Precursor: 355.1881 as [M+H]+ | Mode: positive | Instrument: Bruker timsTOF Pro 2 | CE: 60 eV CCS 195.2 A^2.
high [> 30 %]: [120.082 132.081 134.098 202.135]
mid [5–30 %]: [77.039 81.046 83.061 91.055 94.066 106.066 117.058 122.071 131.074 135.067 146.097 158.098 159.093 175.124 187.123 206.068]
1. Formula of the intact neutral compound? C18H22N6O2
2. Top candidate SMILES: Cc1ccc(C2CCN(c3nc4c(c(=O)[nH]c(=O)n4C)n3C)CC2)cn1
